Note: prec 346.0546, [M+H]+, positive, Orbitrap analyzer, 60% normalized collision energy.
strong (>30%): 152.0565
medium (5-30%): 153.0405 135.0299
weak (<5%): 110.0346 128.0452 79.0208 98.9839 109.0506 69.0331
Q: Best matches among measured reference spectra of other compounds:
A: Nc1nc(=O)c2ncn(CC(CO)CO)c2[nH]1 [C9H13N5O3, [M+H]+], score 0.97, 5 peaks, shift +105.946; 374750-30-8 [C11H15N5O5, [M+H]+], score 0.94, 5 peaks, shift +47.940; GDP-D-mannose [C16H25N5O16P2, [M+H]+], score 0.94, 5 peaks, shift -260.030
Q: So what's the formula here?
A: C10H12N5O7P
Q: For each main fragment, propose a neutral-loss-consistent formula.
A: 153.0405 C5H5N4O2+; 152.0565 C5H6N5O+; 135.0299 C5H3N4O+
Q: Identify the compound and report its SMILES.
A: C1(N2C=NC3C(=O)N=C(N)N=C32)OC2COP(=O)(O)OC2C1O
